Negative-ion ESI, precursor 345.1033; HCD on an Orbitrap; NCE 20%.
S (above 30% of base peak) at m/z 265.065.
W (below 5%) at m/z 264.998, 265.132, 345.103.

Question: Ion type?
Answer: [M-H]-
Question: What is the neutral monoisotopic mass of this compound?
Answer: 346.1100
Question: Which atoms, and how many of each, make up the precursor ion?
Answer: C16H17N4O3S-
Question: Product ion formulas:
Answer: 265.065 C12H13N2O3S-
Question: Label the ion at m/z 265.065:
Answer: C12H13N2O3S-
Question: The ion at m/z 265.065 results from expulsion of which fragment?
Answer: C4H4N2
Question: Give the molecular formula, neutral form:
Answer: C16H18N4O3S
Question: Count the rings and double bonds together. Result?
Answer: 10
Question: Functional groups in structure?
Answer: amide, sulfonamide, benzene ring, pyrazole
Question: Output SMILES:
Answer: O=C(C1CC1)N1CCc2ccc(S(=O)(=O)NCc3ccn[nH]3)cc21
